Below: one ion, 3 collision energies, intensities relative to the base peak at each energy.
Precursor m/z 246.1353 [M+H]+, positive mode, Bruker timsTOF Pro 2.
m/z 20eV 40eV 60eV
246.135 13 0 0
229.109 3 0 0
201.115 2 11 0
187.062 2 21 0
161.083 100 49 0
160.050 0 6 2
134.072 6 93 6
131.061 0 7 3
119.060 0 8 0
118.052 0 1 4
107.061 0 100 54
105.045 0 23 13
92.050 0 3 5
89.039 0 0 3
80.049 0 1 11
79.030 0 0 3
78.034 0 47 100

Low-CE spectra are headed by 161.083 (C8H9N4+); high-CE spectra are headed by 78.034 (C5H4N+).
Fragments	201.115 C11H13N4+; 187.062 C9H7N4O+; 161.083 C8H9N4+; 134.072 C7H8N3+; 80.049 C5H6N+; 78.034 C5H4N+
Formula	C12H15N5O
Smiles	CCC(N)C(=O)Nc1cnn(-c2ccccn2)c1
